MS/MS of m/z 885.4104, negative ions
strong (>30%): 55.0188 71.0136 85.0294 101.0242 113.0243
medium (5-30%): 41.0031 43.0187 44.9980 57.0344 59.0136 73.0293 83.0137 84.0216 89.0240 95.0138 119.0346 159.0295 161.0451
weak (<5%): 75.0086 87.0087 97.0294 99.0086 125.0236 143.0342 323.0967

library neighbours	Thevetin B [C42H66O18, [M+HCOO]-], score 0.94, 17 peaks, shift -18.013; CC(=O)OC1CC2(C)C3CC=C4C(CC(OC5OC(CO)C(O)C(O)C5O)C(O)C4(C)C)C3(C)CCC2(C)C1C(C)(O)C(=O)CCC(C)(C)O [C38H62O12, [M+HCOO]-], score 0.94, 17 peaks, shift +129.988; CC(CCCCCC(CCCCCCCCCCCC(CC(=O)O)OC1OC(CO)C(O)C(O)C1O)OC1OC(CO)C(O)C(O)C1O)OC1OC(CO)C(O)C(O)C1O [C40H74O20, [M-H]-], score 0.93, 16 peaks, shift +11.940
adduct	[M+HCOO]-
formula	C42H64O17
diagnostic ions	113.0243 = hexuronic-acid or hexose ring fragment; 59.0136 = acetate or sugar cross-ring ion
class	Carbohydrates and carbohydrate conjugates
np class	Terpenoids / Steroids
smiles	COC1CC(OC2CCC3(C)C(CCC45CCC(C6=CC(=O)OC6)C(C)(CCC43)C5=O)C2)OC(C)C1OC1OC(COC2OC(CO)C(O)C(O)C2O)C(O)C(O)C1O
main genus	Nerium
instrument	Orbitrap ID-X, MSn scans merged into one pseudo-MS2
collision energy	NCE 20/30/40/60 merged
